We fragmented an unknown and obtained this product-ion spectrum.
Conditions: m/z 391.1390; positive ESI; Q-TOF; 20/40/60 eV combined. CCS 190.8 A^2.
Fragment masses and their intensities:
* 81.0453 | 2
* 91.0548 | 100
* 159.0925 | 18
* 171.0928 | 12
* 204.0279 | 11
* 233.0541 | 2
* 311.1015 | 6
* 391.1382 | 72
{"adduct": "[M+H]+", "formula": "C19H17F3N4O2", "groups": "amide; benzene ring; pyridine; pyrazole; trifluoromethyl", "smiles": "O=C(NCc1cnn(Cc2ccccc2)c1)c1cccnc1OCC(F)(F)F"}
